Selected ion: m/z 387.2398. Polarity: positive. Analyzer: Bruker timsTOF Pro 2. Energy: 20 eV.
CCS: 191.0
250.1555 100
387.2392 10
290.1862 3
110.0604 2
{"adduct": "[M+H]+", "neutral_mass": "386.2318", "formula": "C21H30N4O3", "smiles": "Cc1nc(CN2CCC(CNC(=O)NCc3cccc(CO)c3)CC2)oc1C"}
